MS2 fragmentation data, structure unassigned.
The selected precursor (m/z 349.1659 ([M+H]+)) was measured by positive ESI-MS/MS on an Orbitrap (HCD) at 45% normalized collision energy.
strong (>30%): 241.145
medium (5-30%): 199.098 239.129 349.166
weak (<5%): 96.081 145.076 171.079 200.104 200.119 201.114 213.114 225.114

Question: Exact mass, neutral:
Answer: 348.1586
Question: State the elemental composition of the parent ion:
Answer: C20H21N4O2+
Question: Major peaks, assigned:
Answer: 241.145 C14H17N4+; 239.129 C14H15N4+; 199.098 C11H11N4+
Question: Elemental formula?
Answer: C20H20N4O2
Question: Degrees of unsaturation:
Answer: 13
Question: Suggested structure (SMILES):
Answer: Cc1cc(N(C)CC2COc3ccccc3O2)nc(-c2cccnc2)n1
